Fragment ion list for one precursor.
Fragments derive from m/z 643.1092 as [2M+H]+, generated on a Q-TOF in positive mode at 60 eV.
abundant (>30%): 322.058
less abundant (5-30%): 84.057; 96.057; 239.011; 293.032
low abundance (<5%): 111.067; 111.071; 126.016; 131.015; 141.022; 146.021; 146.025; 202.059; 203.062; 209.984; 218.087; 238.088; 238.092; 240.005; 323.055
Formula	C10H10F3N5O2S
Smiles	Cn1cnnc1CNS(=O)(=O)c1ccc(C(F)(F)F)nc1
Name	N-[(4-methyl-4H-1,2,4-triazol-3-yl)methyl]-6-(trifluoromethyl)pyridine-3-sulfonamide
